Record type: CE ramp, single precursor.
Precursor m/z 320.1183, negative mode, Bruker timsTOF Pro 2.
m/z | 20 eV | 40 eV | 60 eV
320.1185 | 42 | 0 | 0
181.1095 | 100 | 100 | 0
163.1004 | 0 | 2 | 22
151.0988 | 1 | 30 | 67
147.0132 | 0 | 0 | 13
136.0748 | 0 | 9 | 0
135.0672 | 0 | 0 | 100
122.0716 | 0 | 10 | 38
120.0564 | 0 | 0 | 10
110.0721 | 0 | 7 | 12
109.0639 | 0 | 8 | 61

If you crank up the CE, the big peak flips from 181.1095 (C8H13N4O-) to 135.0672 (C6H7N4-).
- Precursor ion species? [M-H]-
- Identify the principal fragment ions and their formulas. 181.1095 C8H13N4O-, 163.1004 C8H11N4-, 151.0988 C7H11N4-, 135.0672 C6H7N4-, 122.0716 C6H8N3-, 110.0721 C5H8N3-
- Predicted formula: C14H19N5O2S
- Assigned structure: CCc1n[nH]c(C2CN(C(=O)CCc3cscn3)CCO2)n1
